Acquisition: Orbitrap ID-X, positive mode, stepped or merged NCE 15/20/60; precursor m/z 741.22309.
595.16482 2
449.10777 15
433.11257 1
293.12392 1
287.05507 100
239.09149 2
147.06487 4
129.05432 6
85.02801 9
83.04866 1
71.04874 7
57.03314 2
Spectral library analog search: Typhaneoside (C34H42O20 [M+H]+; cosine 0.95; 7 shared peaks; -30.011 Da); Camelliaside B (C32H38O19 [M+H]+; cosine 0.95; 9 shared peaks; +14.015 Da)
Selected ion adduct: [M+H]+
Which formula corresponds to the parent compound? C33H40O19
Fragment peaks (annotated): 449.10777 C21H21O11+, 287.05507 C15H11O6+, 85.02801 C4H5O2+
Structure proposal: CC1OC(OCC2OC(Oc3c(-c4ccc(O)cc4)oc4cc(O)cc(O)c4c3=O)C(OC3OC(C)C(O)C(O)C3O)C(O)C2O)C(O)C(O)C1O
Identify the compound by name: Clitorin
From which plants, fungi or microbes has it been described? Lysimachia nummularia, Lysimachia fortunei, Lysimachia christinae, Ginkgo biloba and others
